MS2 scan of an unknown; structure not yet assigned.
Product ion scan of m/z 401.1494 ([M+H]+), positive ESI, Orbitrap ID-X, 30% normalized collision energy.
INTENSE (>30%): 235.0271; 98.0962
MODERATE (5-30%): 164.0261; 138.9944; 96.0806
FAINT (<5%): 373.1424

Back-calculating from [M+H]+, 401.1494 - 1.0073 yields a neutral mass of 400.1421 Da.
Accurate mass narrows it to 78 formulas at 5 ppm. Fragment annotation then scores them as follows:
C14H18F2N8O4 +0.5 ppm, 100%
C19H21ClN6O2 +1.7 ppm, 100%
C18H21N6O3P +2.1 ppm, 100%
Coverage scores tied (C19H21ClN6O2, C14H18F2N8O4); formula set to C19H21ClN6O2 (+1.7 ppm, RDBE 12).
Top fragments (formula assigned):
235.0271 C11H8ClN2O2+, loss of C8H14N4
98.0962 C6H12N+, loss of C13H10ClN5O2
96.0806 C6H10N+, loss of C13H12ClN5O2
These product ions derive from O=C(CCc1nnc(-c2ccc(Cl)cc2)o1)N1CCC(Cn2ccnn2)CC1, molecular formula C19H21ClN6O2.
